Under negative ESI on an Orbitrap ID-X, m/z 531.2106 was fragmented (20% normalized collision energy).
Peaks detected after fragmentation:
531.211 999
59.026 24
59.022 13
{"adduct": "[M-H]-", "formula": "C29H27F3N6O", "smiles": "Cc1ccc(C(=O)Nc2ccc(CN3CCN(C)CC3)c(C(F)(F)F)c2)cc1C#Cc1cnc2cccnn12", "name": "Ponatinib"}
